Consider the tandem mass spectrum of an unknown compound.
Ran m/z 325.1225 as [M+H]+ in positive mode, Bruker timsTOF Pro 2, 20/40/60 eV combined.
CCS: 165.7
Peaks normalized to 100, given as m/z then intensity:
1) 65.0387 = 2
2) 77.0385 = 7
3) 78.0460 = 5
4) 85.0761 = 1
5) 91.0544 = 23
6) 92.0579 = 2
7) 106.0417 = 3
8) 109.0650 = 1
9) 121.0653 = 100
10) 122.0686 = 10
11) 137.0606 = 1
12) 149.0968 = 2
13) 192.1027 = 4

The [M+H]+ assignment implies a neutral mass of 325.1225 - 1.0073 = 324.1152 Da.
Of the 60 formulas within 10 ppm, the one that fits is C15H20N2O4S (+2.6 ppm, RDBE 7).
Peak-by-peak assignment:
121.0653 C8H9O+, loss of C7H12N2O3S
91.0544 C7H7+, loss of C8H14N2O4S; benzyl/tropylium
78.0460 C6H6+, loss of C9H15N2O4S
77.0385 C6H5+, loss of C9H16N2O4S; phenyl
Fragment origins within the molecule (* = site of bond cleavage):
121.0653 *Cc1cccc(OC)c1
91.0544 *Cc1cccc(*)c1
78.0460 *c1cccc(*)c1
77.0385 *c1cccc(*)c1
What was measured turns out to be CCCc1noc(C(C)S(=O)(=O)Cc2cccc(OC)c2)n1, i.e. C15H20N2O4S.
